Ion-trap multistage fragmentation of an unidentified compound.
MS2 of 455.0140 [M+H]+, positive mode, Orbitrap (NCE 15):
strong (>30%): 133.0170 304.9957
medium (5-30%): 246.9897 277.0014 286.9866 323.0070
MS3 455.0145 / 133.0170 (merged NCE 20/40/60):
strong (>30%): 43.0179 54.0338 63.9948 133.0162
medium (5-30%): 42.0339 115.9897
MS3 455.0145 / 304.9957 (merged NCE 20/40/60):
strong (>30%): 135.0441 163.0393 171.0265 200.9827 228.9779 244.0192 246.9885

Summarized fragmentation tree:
C18H16ClN2O6S2+, minus C14H10O5S2 gives C4H6ClN2O+
FORMULA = C18H15ClN2O6S2
CLASS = Benzodioxoles
NAME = Sitaxsentan
SMILES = Cc1cc2c(cc1CC(=O)c1sccc1S(=O)(=O)Nc1onc(C)c1Cl)OCO2
